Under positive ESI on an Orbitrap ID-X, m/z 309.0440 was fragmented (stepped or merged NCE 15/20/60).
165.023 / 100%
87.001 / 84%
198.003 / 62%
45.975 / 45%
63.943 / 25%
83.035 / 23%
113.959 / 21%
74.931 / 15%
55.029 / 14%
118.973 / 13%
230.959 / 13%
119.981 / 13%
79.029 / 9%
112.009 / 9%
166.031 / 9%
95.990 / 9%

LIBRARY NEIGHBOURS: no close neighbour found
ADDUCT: [M+H]+
FORMULA: C8H8N10S2
FRAGMENTS: 112.009 C4H4N2S+; 95.990 C4H2NS+; 83.035 C2H3N4+; 79.029 C4H3N2+
SMILES: n1nc(Sc2nnnn2C)ccc1Sc1nnnn1C
